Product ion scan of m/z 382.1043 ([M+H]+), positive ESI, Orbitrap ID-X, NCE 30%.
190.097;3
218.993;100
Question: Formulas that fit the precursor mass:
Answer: C20H19N3OS2 (+0.2 ppm), C12H15N9O4S (+0.7 ppm), C13H17F2N3O8 (-3.5 ppm), C9H22ClF2N7OS2 (-3.6 ppm), C15H19F3NO5P (+4.5 ppm); 76 CHNOPSFCl formulas within 5 ppm
Question: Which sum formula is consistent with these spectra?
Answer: C20H19N3OS2
Question: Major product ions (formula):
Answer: 218.993 C11H7OS2+; 190.097 C10H12N3O+
Question: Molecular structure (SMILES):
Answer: O=C(c1cc2c(s1)-c1ccsc1CC2)N1CCN(c2ccccn2)CC1
